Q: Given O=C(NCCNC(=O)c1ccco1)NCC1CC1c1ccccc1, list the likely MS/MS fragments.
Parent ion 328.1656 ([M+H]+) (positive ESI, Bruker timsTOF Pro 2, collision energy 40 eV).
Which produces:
strong (>30%): 138.0553 95.0130 131.0859
medium (5-30%): 91.0544
weak (<5%): 116.0624 129.0702 181.0611 155.0820
